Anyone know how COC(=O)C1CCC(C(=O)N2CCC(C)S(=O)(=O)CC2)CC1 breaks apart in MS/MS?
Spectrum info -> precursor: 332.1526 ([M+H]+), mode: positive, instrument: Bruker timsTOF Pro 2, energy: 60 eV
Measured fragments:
77.0396:5[C6H5+] 79.0551:30[C6H7+] 81.0708:100[C6H9+] 104.0174:2[C3H6NOS+] 122.0273:2[C3H8NO2S+] 164.0747:3[C6H14NO2S+]
